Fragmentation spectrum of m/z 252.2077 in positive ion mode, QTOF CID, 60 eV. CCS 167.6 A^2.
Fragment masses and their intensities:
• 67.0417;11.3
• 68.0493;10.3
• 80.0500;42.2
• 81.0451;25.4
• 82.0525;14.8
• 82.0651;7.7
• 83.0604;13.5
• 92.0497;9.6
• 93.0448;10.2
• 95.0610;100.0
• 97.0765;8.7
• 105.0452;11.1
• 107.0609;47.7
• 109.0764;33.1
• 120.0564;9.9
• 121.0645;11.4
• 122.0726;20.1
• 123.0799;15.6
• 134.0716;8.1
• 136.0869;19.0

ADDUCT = [M+H]+
NEUTRAL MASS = 251.1998
PRECURSOR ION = C14H26N3O+
FRAGMENTS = 136.0869 C7H10N3+; 123.0799 C8H11O+; 122.0726 C6H8N3+; 109.0764 C6H9N2+; 107.0609 C6H7N2+; 95.0610 C5H7N2+; 81.0451 C4H5N2+; 80.0500 C5H6N+
FORMULA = C14H25N3O
RDBE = 4
GROUPS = tertiary amine, morpholine, pyrazole
SMILES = C1COC(c2cnn(C)c2)CN1CCC(C)(C)C
